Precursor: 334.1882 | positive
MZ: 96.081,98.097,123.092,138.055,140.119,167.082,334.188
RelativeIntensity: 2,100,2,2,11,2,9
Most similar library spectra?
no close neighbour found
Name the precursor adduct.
[M+H]+
State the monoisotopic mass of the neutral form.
333.1801
Candidate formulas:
C13H24FN5O4 (-0.9 ppm), C16H23N5O3 (+2.5 ppm), C15H28ClN3O3 (-3.0 ppm), C14H25F2N5S (+3.2 ppm), C16H31NO2S2 (+3.9 ppm); 23 CHNOPSFCl formulas within 10 ppm
Provide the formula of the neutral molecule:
C16H23N5O3
Molecule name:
2-ethyl-4-methyl-N-({3-[(piperidin-1-yl)methyl]-1,2,4-oxadiazol-5-yl}methyl)-1,3-oxazole-5-carboxamide
Deduced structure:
CCc1nc(C)c(C(=O)NCc2nc(CN3CCCCC3)no2)o1
Instrument:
Bruker timsTOF Pro 2
Energy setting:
20 eV
Collision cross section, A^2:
183.3
